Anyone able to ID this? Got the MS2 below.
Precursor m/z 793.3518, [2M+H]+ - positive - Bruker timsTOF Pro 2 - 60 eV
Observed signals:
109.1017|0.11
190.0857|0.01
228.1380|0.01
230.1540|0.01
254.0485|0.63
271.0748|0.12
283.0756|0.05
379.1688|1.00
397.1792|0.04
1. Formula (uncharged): C19H28N2O5S
2. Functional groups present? amide, alcohol, benzene ring, piperidine
3. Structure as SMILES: CCCC1(O)CCN(C(=O)c2ccc(S(=O)(=O)CC(=O)N(C)C)cc2)CC1
4. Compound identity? 2-[4-(4-hydroxy-4-propylpiperidine-1-carbonyl)benzenesulfonyl]-N,N-dimethylacetamide
